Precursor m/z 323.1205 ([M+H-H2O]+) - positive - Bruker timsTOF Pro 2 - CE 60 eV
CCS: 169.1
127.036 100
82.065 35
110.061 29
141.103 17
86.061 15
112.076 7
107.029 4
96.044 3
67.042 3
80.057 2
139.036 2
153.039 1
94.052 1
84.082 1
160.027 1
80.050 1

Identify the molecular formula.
C16H18F2N2O4
Composition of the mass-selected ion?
C16H17F2N2O3+
For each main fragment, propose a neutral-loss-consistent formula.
141.103 C7H13N2O+, 127.036 C7H5F2+, 112.076 C6H10NO+, 86.061 C4H8NO+, 82.065 C5H8N+
What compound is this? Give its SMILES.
O=C(O)C1CCC(C(=O)NC)CN1C(=O)Cc1cccc(F)c1F
